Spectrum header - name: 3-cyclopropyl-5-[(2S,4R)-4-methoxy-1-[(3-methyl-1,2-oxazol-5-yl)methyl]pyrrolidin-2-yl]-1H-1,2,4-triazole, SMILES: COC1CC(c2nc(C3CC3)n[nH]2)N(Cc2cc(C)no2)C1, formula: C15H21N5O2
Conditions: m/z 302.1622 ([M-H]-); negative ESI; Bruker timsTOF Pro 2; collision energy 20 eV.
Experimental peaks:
strong (>30%): 207.125 [C10H15N4O-] 229.110 [C12H13N4O-] 302.162 [C15H20N5O2-]
medium (5-30%): 134.071 [C7H8N3-] 187.099 [C10H11N4-] 219.124 [C11H15N4O-] 261.135 [C13H17N4O2-]
weak (<5%): 84.045 [C4H6NO-] 158.073 [C9H8N3-] 162.067 [C8H8N3O-] 173.082 [C9H9N4-] 175.098 [C9H11N4-] 185.083 [C10H9N4-]
